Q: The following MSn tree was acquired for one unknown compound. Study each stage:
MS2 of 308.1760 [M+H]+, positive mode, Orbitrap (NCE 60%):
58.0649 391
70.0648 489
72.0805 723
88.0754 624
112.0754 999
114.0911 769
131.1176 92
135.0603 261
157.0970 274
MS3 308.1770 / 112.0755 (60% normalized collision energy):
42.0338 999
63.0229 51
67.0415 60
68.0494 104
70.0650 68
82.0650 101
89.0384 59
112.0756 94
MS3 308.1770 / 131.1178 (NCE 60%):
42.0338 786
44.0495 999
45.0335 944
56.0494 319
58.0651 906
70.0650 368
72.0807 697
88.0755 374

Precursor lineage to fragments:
C16H23FN3O2+, minus C10H13FN2O gives C6H10NO+
C16H23FN3O2+, minus C10H8FNO gives C6H15N2O+
Question: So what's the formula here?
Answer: C16H22FN3O2
Question: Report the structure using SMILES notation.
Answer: CN1CCOC(CNC(=O)NC2CC2c2cccc(F)c2)C1
